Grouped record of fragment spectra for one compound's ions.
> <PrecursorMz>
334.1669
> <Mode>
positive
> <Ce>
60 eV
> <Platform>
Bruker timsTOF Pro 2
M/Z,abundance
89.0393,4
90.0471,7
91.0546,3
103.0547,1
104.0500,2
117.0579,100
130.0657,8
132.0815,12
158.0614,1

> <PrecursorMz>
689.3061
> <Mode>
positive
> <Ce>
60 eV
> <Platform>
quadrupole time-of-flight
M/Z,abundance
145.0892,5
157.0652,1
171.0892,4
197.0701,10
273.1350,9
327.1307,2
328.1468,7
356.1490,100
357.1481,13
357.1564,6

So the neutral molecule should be 333.1596 from 334.1669 as [M+H]+, 333.1584 from 689.3061 as [2M+Na]+.
Question: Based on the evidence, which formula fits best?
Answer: C19H19N5O
Question: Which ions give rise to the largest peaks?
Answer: from the [M+H]+ precursor, 132.0815 C9H10N+; 130.0657 C9H8N+; 117.0579 C8H7N+; 90.0471 C7H6+; 89.0393 C7H5+
Question: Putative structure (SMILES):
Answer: Cc1cccc(-n2cc(C(=O)NCC3(c4ccccn4)CC3)nn2)c1
Question: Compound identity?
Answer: 1-(3-methylphenyl)-N-{[1-(pyridin-2-yl)cyclopropyl]methyl}-1H-1,2,3-triazole-4-carboxamide
